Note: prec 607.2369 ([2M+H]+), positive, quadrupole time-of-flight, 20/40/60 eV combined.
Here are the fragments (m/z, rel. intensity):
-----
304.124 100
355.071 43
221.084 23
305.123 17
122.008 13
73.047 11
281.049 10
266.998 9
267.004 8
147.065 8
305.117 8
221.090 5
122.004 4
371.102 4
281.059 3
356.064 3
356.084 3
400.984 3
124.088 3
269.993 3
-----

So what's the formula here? C14H17N5OS. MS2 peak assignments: 304.124 C14H18N5OS+; 221.084 C10H13N4S+; 147.065 C7H7N4+. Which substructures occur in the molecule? tertiary amine; nitrile; morpholine; thiophene. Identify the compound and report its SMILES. CCn1cnnc1C1CN(Cc2cc(C#N)cs2)CCO1. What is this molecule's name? 5-{[2-(4-ethyl-4H-1,2,4-triazol-3-yl)morpholin-4-yl]methyl}thiophene-3-carbonitrile.
